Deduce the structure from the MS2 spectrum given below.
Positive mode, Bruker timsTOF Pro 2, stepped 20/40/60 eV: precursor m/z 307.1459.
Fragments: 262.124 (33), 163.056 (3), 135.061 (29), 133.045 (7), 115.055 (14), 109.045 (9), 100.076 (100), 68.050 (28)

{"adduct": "[M+H]+", "neutral_losses": "CH3NO (formamide (or NH3 + CO)) to 262.124", "formula": "C16H19FN2O3", "smiles": "COC1CC(C(N)=O)N(C(=O)CC=Cc2ccc(F)cc2)C1"}
